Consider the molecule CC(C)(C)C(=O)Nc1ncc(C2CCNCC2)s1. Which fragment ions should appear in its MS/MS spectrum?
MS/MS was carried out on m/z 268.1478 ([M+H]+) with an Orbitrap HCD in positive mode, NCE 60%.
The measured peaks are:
41.038:6 55.054:6 56.049:10 57.070:100 82.065:7 84.080:4 91.054:5 108.080:16
